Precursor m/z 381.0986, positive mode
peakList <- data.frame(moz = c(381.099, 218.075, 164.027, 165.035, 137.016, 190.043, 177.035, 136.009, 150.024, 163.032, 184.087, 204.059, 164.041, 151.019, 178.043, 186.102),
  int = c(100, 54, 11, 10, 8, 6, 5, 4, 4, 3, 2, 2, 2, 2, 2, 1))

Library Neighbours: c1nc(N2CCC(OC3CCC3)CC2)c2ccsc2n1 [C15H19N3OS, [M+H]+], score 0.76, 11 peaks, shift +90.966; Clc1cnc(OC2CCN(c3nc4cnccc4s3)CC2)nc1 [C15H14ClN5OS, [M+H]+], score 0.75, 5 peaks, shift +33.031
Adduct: [M+H]+
Formula: C17H15F3N4OS
Precursor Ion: C17H16F3N4OS+
Fragments: 218.075 C11H12N3S+; 165.035 C7H7N3S+; 164.027 C7H6N3S+
Name: 2-[(1-{[1,3]thiazolo[4,5-c]pyridin-2-yl}pyrrolidin-3-yl)methoxy]-6-(trifluoromethyl)pyridine
Smiles: FC(F)(F)c1cccc(OCC2CCN(c3nc4cnccc4s3)C2)n1
Instrument: Orbitrap ID-X
Collision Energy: stepped or merged NCE 20/60
